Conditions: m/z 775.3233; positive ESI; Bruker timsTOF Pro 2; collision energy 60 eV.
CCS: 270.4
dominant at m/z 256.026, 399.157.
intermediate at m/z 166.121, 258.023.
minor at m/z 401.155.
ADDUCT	[2M+Na]+
NEUTRAL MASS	376.1666
FORMULA	C19H25ClN4O2
GROUPS	alcohol; urea; benzene ring; pyrazole; aryl chloride
SMILES	Cc1cn(-c2ccccc2Cl)nc1NC(=O)N(C)C1CCC(CO)CC1
